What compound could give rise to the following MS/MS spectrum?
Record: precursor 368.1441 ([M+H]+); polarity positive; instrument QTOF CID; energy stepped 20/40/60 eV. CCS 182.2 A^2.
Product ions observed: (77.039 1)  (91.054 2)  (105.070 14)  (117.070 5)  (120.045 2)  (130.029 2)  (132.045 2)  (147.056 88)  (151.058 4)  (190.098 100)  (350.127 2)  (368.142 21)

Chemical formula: C20H21N3O2S. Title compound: N-methyl-N-[(4-oxo-3,4-dihydroquinazolin-2-yl)methyl]-2-[(2-phenylethyl)sulfanyl]acetamide. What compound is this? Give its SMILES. CN(Cc1nc2ccccc2c(=O)[nH]1)C(=O)CSCCc1ccccc1.
